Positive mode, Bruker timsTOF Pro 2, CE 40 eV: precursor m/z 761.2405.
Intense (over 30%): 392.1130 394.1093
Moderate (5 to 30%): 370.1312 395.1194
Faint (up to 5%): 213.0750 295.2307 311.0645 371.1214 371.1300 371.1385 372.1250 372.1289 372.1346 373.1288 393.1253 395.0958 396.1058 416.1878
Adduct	[2M+Na]+
Formula	C20H20ClN3O2
Fragments	392.1130 C20H20ClN3NaO2+
